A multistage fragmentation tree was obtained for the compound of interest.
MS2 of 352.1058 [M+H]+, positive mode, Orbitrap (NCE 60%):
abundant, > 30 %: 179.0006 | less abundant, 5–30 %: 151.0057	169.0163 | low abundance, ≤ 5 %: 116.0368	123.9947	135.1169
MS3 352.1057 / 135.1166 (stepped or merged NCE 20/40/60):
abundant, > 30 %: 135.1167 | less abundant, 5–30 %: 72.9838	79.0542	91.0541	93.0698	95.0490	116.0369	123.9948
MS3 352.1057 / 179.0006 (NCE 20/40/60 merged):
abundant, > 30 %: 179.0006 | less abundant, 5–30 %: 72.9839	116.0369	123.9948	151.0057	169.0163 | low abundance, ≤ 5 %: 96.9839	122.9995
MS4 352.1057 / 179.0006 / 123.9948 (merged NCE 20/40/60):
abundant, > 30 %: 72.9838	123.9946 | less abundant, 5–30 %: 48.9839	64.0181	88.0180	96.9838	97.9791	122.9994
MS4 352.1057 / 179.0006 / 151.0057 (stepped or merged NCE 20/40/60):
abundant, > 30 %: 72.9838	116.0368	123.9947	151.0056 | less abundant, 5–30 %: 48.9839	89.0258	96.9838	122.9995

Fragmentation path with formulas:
C16H19ClN3O4+, minus C8H15NO3 gives C8H4ClN2O+, minus C2HNO gives C6H3ClN+
C16H19ClN3O4+, minus C8H15NO3 gives C8H4ClN2O+, minus CO gives C7H4ClN2+
formula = C16H18ClN3O4
smiles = O=C(O)CCN(CC1CCCO1)C(=O)c1cnn2cccc(Cl)c12
